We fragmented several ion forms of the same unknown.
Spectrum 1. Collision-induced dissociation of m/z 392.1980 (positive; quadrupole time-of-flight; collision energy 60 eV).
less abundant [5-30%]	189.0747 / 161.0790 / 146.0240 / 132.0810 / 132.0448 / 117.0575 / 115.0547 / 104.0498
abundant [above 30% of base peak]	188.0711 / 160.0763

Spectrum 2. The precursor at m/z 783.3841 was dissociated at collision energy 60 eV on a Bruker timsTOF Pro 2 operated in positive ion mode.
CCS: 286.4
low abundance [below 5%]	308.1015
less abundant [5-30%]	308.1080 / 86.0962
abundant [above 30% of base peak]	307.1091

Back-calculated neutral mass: 391.1907 from 392.1980 as [M+H]+, 391.1884 from 783.3841 as [2M+H]+.
Assigned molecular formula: C23H25N3O3
Main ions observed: from the [M+H]+ precursor, 188.0711 C11H10NO2+; 160.0763 C10H10NO+; 146.0240 C8H4NO2+; 132.0448 C8H6NO+; 115.0547 C9H7+
What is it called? N-[2-(cyclopentylcarbamoyl)phenyl]-3-(2-oxopyrrolidin-1-yl)benzamide
What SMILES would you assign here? O=C(Nc1ccccc1C(=O)NC1CCCC1)c1cccc(N2CCCC2=O)c1
